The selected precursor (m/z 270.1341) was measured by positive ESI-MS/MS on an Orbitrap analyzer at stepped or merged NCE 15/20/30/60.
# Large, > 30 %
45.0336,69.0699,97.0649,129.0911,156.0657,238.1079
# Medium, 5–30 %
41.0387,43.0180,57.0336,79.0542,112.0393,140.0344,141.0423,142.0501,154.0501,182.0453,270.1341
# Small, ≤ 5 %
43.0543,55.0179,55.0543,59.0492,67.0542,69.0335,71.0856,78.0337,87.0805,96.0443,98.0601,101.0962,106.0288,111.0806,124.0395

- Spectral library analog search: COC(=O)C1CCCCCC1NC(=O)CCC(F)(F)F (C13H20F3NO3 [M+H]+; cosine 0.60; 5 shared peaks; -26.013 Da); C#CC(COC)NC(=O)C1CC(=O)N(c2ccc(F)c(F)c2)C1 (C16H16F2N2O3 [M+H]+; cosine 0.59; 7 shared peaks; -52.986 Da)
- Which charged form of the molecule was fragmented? [M+H]+
- What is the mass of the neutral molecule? 269.1263
- Formula: C13H19NO5
- Fragment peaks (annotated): 129.0911 C7H13O2+; 97.0649 C6H9O+; 69.0699 C5H9+
- Assign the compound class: Pyridines and derivatives / Hydropyridines
- functional_groups: alcohol; methoxy; pyridine
- What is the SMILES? COC(O)(CC(C)C)C1Oc2cc(C)[nH]c(=O)c2O1
